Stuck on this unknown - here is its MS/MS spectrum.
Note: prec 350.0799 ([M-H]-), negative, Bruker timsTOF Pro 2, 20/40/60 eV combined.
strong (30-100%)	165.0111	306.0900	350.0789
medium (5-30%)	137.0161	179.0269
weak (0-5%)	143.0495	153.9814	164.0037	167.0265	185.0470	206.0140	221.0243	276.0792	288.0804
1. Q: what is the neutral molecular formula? C17H18ClNO5
2. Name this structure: 2-[1-(7-chloro-3-methyl-1-benzofuran-2-yl)-N-(oxan-4-yl)formamido]acetic acid
3. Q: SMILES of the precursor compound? Cc1c(C(=O)N(CC(=O)O)C2CCOCC2)oc2c(Cl)cccc12
